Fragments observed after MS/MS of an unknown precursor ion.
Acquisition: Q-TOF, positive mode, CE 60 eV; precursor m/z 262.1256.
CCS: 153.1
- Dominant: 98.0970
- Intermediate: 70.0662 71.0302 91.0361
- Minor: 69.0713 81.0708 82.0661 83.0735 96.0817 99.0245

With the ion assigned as [M+H]+, the free molecule has mass 262.1256 - 1.0073 = 261.1183.
Accurate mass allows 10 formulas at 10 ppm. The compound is C12H17F2NO3 (+2.6 ppm, 4 rings plus double bonds).
Subformula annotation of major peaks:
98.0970 C6H12N+, loss of C6H6F2O3
96.0817 C6H10N+, loss of C6H8F2O3
91.0361 C4H5F2+, loss of C8H13NO3
83.0735 C5H9N+, loss of C7H9F2O3
82.0661 C5H8N+, loss of C7H10F2O3
71.0302 C4H4F+, loss of C8H14FNO3
70.0662 C4H8N+, loss of C8H10F2O3
Putative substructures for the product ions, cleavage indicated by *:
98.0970 *C1C(C)CCCN1*
96.0817 *C1C(C)CCCN1*
91.0361 *C1CC(F)(F)C1
Output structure CC1CCCN(C(=O)C2CC(F)(F)C2)C1C(=O)O, formula C12H17F2NO3.
